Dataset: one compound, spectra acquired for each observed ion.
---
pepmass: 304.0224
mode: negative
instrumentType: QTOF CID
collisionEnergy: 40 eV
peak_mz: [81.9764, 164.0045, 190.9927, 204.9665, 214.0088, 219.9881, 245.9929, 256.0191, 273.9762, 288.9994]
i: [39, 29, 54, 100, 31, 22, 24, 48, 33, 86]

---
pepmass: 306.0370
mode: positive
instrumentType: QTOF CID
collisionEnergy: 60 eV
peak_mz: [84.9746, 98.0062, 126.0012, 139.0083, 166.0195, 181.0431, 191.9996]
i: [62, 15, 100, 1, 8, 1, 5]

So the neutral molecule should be 305.0297 from 304.0224 as [M-H]-, 305.0297 from 306.0370 as [M+H]+.
Top-ranked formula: C13H11N3O2S2. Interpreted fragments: from the [M+H]+ precursor, 191.9996 C8H4N2O2S+, 166.0195 C7H6N2OS+, 126.0012 C5H4NOS+, 98.0062 C4H4NS+. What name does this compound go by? N-(4-methoxy-1,3-benzothiazol-2-yl)-3-methyl-1,2-thiazole-4-carboxamide. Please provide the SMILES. COc1cccc2sc(NC(=O)c3csnc3C)nc12.
